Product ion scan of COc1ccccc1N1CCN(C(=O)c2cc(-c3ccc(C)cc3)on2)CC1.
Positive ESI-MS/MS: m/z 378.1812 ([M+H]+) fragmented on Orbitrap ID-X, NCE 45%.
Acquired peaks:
118.0650	0.10 = C8H8N+
119.0490	0.53 = C8H7O+
120.0443	0.09 = C7H6NO+
121.0521	0.11 = C7H7NO+
130.0650	0.09 = C9H8N+
134.0599	0.08 = C8H8NO+
148.0756	0.08 = C9H10NO+
150.0913	0.45 = C9H12NO+
158.0600	0.09 = C10H8NO+
176.0708	0.08 = C10H10NO2+
184.0758	0.15
185.0711	0.09 = C11H9N2O+
190.1100	0.14 = C11H14N2O+
191.1179	0.07 = C11H15N2O+
204.0656	0.33
219.1131	0.19 = C12H15N2O2+
227.1180	0.12 = C14H15N2O+
229.0974	0.25 = C13H13N2O2+
255.1130	0.74 = C15H15N2O2+
335.1393	1.00 = C20H19N2O3+
